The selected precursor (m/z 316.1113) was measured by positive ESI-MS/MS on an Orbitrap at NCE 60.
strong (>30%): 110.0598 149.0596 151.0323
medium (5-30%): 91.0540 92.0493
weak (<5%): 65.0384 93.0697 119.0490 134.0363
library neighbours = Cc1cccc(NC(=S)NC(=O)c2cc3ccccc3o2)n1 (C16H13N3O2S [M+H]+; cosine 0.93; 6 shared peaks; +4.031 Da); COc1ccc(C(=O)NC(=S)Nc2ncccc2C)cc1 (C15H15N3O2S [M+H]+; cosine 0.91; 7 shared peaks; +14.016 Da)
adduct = [M+H]+
candidate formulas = C16H17N3O2S (-0.4 ppm), C11H18ClN7S (+2.3 ppm), C13H15F2N3O4 (+3.1 ppm); 24 CHNOPSFCl formulas within 5 ppm
formula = C16H17N3O2S
smiles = c1ccc(C(=O)NC(=S)Nc2cccc(C)n2)c(OC)c1C
